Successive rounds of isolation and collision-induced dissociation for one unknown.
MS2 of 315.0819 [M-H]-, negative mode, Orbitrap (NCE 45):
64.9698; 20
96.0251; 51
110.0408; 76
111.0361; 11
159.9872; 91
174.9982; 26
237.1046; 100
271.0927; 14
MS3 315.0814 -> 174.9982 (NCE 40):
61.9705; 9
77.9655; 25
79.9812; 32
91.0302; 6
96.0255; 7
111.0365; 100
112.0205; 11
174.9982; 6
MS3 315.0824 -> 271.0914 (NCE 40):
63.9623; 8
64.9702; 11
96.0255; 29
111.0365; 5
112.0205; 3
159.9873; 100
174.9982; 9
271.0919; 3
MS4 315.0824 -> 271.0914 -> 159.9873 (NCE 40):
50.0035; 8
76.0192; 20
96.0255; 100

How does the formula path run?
C13H16FN2O4S- -(C8H12O2)-> C5H4FN2O2S-
C13H16FN2O4S- -(CO2)-> C12H16FN2O2S- -(C7H13N)-> C5H3FNO2S-
Formula	C13H17FN2O4S
Smiles	CCC1(C(=O)O)CCN(S(=O)(=O)c2cncc(F)c2)CC1
